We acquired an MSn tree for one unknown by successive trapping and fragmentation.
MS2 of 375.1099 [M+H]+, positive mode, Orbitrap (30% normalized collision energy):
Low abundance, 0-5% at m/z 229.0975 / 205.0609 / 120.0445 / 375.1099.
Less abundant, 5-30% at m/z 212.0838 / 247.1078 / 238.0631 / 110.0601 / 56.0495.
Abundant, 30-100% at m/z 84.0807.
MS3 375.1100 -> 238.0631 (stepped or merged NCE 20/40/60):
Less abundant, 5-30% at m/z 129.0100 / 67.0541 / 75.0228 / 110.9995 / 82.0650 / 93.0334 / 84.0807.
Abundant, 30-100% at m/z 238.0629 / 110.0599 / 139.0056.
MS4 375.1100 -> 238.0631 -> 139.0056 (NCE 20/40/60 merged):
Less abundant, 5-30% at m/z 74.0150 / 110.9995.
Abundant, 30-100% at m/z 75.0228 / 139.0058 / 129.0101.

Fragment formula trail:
C19H20ClN2O4+ -(C7H7NO2)-> C12H13ClNO2+
{"formula": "C19H19ClN2O4", "smiles": "O=C(O)c1cccc(NC(=O)N2CCC(Oc3ccccc3Cl)CC2)c1"}
